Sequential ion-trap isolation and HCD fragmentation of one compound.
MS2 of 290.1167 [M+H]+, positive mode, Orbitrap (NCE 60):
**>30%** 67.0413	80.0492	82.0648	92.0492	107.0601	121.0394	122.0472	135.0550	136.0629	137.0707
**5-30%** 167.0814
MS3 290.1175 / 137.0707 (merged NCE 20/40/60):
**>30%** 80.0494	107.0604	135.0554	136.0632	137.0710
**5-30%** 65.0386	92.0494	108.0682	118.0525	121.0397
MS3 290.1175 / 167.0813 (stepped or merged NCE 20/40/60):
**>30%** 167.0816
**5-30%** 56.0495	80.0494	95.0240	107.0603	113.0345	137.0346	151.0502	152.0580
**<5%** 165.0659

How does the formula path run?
C11H20N3O4S+, minus C4H11NO3S gives C7H9N2O+
C11H20N3O4S+, minus C3H9NO2S gives C8H11N2O2+
Q: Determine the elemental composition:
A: C11H19N3O4S
Q: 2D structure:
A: CCNS(=O)(=O)c1cc(OC)ncc1NCCOC
